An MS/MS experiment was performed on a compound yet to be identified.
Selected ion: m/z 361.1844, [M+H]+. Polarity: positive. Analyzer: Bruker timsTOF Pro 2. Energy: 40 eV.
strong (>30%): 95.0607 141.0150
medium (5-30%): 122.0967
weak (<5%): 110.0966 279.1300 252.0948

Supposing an [M+H]+ ion, M works out to 361.1844 - 1.0073 = 360.1771 Da.
Within 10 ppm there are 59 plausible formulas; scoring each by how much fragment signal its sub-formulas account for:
C14H20N10O2 +0.1 ppm, 100%
C19H22F2N4O +2.7 ppm, 100%
C13H24N6O6 +3.9 ppm, 100%
C22H21FN4 +5.8 ppm, 100%
NOTE: C19H22F2N4O and C14H20N10O2 tie on coverage -> reporting C19H22F2N4O (+2.7 ppm, RDBE 10)
Interpreting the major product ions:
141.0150 C7H3F2O+, loss of C12H20N4
122.0967 C8H12N+, loss of C11H11F2N3O
110.0966 C7H12N+, loss of C12H11F2N3O
95.0607 C5H7N2+, loss of C14H16F2N2O
Spectrum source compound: C(c1nccn1C)N(C(=O)c1ccc(F)cc1F)C1CC12CCNCC2, C19H22F2N4O.
Mirror-image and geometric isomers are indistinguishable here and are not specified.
